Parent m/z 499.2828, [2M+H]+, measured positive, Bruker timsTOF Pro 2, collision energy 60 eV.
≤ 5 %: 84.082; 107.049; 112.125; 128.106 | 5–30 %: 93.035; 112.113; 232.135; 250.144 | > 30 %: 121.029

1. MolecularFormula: C14H19NO3
2. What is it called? 3-[2-(hydroxymethyl)-3-methylpiperidine-1-carbonyl]phenol
3. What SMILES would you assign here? CC1CCCN(C(=O)c2cccc(O)c2)C1CO
